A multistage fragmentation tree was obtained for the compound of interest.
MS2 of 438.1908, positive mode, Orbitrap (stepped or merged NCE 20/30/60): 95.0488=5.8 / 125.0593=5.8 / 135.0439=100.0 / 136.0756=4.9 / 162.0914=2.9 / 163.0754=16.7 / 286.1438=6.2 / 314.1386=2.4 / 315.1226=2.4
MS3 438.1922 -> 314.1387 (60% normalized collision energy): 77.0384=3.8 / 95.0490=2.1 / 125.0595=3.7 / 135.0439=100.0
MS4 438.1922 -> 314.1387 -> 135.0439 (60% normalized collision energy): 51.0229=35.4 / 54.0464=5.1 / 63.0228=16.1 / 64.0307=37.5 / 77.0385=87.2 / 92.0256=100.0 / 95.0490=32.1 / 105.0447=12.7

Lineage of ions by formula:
C25H28NO6+ -(C7H8O2)-> C18H20NO4+ -(C10H13NO2)-> C8H7O2+
Adduct	[M+H]+
Formula	C25H27NO6
Smiles	COc1ccc(OCC(O)CN(C(=O)c2ccc(OC)cc2)c2ccc(OC)cc2)cc1
